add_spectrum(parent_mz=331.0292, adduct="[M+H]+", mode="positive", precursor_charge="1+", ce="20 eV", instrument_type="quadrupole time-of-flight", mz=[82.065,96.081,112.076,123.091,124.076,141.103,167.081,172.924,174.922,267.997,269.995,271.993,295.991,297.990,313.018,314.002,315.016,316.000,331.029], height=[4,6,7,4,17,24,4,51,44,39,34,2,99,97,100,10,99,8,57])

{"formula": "C12H15BrN2O4", "smiles": "NC(=O)CC1(O)CCCN(C(=O)c2ccoc2Br)C1", "name": "2-[1-(2-bromofuran-3-carbonyl)-3-hydroxypiperidin-3-yl]acetamide"}
